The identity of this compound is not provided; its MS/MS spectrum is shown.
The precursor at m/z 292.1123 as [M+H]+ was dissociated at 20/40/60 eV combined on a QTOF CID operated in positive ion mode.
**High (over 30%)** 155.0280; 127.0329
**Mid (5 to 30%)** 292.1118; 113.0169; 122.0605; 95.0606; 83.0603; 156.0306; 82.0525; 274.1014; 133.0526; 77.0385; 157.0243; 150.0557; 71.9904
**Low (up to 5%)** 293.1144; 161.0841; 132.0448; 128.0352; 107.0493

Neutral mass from [M+H]+: 292.1123 - 1.0073 = 291.1050 Da.
Against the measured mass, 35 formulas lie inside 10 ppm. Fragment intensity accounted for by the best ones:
C11H18FN3O3S -0.9 ppm, 87%
C14H17N3O2S +3.0 ppm, 92%
C9H18ClN7S +5.9 ppm, 85%
C11H21N3O2S2 -8.6 ppm, 81%
C14H17N3O2S accounts for the largest share of fragment intensity and is selected (+3.0 ppm, RDBE 8).
Candidate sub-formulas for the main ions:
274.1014 C14H16N3OS+, loss of water (H2O)
155.0280 C6H7N2OS+, loss of C8H11NO
127.0329 C5H7N2S+, loss of C9H11NO2
122.0605 C7H8NO+, loss of C7H10N2OS
113.0169 C4H5N2S+, loss of C10H13NO2
83.0603 C4H7N2+, loss of C10H11NO2S
82.0525 C4H6N2+, loss of C10H12NO2S
Fragments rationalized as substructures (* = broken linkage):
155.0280 *C(=O)CSc1nccn1C
127.0329 *CSc1nccn1C
122.0605 *COc1ccc(N*)cc1
113.0169 *Sc1nccn1C
Hence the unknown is CCOc1ccc(NC(=O)CSc2nccn2C)cc1, corresponding to C14H17N3O2S.
